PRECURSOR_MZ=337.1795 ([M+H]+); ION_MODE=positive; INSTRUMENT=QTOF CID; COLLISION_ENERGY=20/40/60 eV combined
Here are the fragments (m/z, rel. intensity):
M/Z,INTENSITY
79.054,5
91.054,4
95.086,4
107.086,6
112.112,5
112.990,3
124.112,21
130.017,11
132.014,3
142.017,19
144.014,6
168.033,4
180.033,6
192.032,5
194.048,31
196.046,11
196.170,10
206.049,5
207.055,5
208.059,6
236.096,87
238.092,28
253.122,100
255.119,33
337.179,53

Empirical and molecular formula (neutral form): C17H25ClN4O. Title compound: N-{1-[1-(5-chloropyrimidin-2-yl)piperidin-4-yl]cyclopropyl}-2-methylbutanamide. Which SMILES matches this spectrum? C1(NC(=O)C(C)CC)(C2CCN(c3ncc(Cl)cn3)CC2)CC1.
